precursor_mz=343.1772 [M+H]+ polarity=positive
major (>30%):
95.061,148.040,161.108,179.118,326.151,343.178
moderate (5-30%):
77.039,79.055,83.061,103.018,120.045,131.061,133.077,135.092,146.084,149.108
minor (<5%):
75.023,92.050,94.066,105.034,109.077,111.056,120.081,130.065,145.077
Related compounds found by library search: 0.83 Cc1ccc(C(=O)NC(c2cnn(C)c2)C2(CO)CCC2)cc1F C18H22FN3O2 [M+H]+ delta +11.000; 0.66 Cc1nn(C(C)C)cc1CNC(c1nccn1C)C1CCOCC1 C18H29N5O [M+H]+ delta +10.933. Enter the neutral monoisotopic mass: 342.1692. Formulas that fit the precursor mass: C10H24ClFN8O2 (+1.3 ppm), C18H22N4O3 (+2.1 ppm), C23H22N2O (-9.6 ppm); 47 CHNOPSFCl formulas within 10 ppm. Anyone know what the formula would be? C18H22N4O3. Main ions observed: 326.151 C18H20N3O3+; 179.118 C10H15N2O+; 161.108 C10H13N2+; 148.040 C8H6NO2+; 95.061 C5H7N2+. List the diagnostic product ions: 77.039 = phenyl. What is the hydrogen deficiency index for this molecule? 10. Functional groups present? amide, alcohol, benzene ring, pyrazole. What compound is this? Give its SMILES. Cn1cc(C(NC(=O)c2ccc(C(N)=O)cc2)C2(CO)CCC2)cn1. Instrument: Bruker timsTOF Pro 2. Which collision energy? 20/40/60 eV combined. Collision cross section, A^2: 195.4.
